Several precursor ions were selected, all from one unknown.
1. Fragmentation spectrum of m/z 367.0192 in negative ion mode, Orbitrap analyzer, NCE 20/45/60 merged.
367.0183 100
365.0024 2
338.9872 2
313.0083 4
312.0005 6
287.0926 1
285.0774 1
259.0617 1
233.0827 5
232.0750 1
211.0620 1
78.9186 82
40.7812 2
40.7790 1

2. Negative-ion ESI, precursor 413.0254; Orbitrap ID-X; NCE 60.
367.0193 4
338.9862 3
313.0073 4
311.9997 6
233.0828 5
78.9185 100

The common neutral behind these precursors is 368.0265 from 367.0192 as [M-H]-; 368.0272 from 413.0254 as [M+HCOO]-.
- Formula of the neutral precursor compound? C17H13BrN4O
- Write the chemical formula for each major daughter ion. from the [M-H]- precursor, 313.0083 C14H10BrN4-; 233.0827 C14H9N4-; 78.9186 Br-
- Best-matching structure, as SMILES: C=CC(=O)Nc1ccc2ncnc(Nc3cccc(Br)c3)c2c1
- Documented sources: Homo sapiens
